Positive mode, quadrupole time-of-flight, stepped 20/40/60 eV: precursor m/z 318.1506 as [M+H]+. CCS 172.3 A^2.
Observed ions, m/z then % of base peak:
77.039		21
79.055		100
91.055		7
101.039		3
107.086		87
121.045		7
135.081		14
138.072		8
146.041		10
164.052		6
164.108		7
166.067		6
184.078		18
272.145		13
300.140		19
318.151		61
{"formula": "C18H20FNO3", "smiles": "c1cc(F)ccc1C(CNC(=O)C1CC2C=CC1CC2)C(=O)O"}
